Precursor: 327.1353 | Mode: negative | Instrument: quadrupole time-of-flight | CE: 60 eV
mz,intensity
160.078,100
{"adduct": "[M-H]-", "formula": "C18H20N2O4", "precursor_ion": "C18H19N2O4-", "name": "7-(1-methyl-2-oxo-1,2,3,4-tetrahydroquinoline-6-carbonyl)-7-azabicyclo[2.2.1]heptane-2-carboxylic acid", "smiles": "CN1C(=O)CCc2cc(C(=O)N3C4CCC3C(C(=O)O)C4)ccc21"}
